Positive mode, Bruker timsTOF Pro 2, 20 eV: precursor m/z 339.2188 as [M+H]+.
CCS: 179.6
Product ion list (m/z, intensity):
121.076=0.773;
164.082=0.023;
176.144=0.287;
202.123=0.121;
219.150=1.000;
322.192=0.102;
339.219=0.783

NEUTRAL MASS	338.2107
CANDIDATE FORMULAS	C20H26N4O (+2.5 ppm), C10H27FN10S (-2.9 ppm), C19H30O5 (+6.5 ppm); 24 CHNOPSFCl formulas within 10 ppm
FORMULA	C20H26N4O
FRAGMENTS	322.192 C20H24N3O+, 219.150 C13H19N2O+, 202.123 C13H16NO+, 176.144 C12H18N+, 121.076 C7H9N2+
NEUTRAL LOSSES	H3N (ammonia) to 322.192
SMILES	CC1(c2ccccc2)CCCN(C(=O)NC2CCCc3cn[nH]c32)C1
NAME	3-methyl-3-phenyl-N-(4,5,6,7-tetrahydro-1H-indazol-7-yl)piperidine-1-carboxamide
